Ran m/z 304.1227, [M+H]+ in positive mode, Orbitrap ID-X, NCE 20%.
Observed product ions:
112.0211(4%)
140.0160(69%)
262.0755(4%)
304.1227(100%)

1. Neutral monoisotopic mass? 303.1154
2. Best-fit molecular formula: C14H17N5OS
3. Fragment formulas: 262.0755 C11H12N5OS+; 112.0211 C5H6NS+
4. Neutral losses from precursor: C3H6 (propene) to 262.0755
5. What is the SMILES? CC(C)c1nn(C)cc1-c1noc(CCc2cscn2)n1
